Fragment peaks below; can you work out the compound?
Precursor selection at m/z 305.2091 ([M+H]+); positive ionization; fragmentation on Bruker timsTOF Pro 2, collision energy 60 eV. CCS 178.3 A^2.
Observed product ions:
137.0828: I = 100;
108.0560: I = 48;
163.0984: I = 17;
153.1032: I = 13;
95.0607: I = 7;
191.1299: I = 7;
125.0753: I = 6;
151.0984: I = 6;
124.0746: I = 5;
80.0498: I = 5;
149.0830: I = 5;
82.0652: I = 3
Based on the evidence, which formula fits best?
C15H24N6O
Top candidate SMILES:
CCN1CCN(C2CCN(c3cc(C)nc(N)n3)CC2)C1=O
